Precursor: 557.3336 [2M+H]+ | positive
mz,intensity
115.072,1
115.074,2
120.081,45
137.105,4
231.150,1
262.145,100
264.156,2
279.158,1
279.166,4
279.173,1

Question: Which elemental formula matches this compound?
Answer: C15H22N2O3
Question: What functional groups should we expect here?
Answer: amide, alcohol, primary amine, benzene ring
Question: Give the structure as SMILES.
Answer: CC(N)c1ccc(NC(=O)C2(CO)CCOCC2)cc1
Question: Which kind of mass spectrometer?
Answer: Bruker timsTOF Pro 2
Question: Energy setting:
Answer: 40 eV
Question: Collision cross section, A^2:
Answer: 238.4
